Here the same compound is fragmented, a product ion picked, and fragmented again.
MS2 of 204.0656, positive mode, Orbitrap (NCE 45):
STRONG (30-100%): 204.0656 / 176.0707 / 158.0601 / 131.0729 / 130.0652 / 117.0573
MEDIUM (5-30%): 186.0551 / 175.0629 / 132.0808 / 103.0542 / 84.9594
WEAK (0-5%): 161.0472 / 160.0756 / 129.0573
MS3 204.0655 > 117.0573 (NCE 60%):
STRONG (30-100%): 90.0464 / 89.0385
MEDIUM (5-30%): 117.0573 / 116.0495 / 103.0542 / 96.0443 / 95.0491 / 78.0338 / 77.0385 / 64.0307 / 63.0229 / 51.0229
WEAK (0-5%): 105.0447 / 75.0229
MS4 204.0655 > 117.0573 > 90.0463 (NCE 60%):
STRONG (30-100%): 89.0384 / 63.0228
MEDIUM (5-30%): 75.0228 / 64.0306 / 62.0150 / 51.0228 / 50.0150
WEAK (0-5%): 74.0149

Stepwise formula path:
C11H10NO3+ -(C3H3O3)-> C8H7N+ -(CHN)-> C7H6+
1. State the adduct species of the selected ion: [M+H]+
2. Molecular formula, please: C11H9NO3
3. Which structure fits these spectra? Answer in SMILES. c1ccc(-c2ccc(C(=O)O)c(C)n2)o1
4. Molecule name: 6-(furan-2-yl)-2-methylpyridine-3-carboxylic acid
